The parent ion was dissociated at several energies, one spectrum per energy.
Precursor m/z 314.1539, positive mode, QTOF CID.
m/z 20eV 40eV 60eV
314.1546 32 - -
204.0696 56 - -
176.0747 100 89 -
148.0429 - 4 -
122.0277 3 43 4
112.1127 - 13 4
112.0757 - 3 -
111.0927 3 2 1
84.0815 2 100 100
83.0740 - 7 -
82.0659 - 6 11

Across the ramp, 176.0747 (C7H14NO2S+) is the base peak at the low end and 84.0815 (C5H10N+) at the high end.
Question: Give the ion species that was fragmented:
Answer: [M+H]+
Question: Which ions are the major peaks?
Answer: 204.0696 C8H14NO3S+; 176.0747 C7H14NO2S+; 122.0277 C3H8NO2S+; 112.1127 C7H14N+; 84.0815 C5H10N+; 82.0659 C5H8N+
Question: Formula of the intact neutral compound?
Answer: C14H23N3O3S
Question: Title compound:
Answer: N-[(1-cyanocyclobutyl)methyl]-1-(ethanesulfonyl)piperidine-3-carboxamide
Question: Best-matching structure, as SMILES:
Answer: CCS(=O)(=O)N1CCCC(C(=O)NCC2(C#N)CCC2)C1
